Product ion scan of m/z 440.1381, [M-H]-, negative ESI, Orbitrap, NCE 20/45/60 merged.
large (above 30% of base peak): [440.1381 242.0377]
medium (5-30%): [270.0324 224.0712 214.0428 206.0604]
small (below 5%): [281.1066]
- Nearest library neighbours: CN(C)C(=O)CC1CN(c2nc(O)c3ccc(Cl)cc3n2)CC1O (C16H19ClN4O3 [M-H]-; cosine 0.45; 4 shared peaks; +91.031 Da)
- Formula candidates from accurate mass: C23H24ClN3O4 (-0.4 ppm), C17H16F5N9 (+1.1 ppm), C13H21F6N5O5 (+1.6 ppm), C13H25Cl2F4N7O (+4.5 ppm), C18H26F3NO6S (+4.7 ppm); 106 CHNOPSFCl formulas within 5 ppm
- Assigned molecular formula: C23H24ClN3O4
- Structure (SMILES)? c1(Cl)ccc(C(O)=C2C(=O)C(=O)N(CCCN3CCOCC3)C2c2cccnc2)cc1
